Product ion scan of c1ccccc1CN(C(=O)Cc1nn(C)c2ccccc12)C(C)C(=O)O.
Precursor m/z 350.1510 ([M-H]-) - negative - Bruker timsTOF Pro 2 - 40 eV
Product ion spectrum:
73.0299 5 C3H5O2-
91.0559 3 C7H7-
132.0815 8 C9H10N-
178.0873 100 C10H12NO2-
Collision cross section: 188.9
